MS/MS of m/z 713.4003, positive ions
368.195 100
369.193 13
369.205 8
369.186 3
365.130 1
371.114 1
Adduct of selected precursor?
[2M+Na]+
What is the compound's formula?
C19H27N3O3
Which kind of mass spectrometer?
Bruker timsTOF Pro 2
Which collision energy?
20 eV
Collision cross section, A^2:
264.8
